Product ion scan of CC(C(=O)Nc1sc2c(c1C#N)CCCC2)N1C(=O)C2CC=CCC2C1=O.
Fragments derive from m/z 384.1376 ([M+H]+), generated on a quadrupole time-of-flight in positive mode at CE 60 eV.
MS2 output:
70.0288 596 C3H4NO+
72.0445 42 C3H6NO+
77.0386 332 C6H5+
79.0543 999 C6H7+
81.0699 436 C6H9+
91.0545 64 C7H7+
96.0440 44 C5H6NO+
107.0496 397 C7H7O+
107.0860 146
178.0870 304 C10H12NO2+
CCS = 185.6
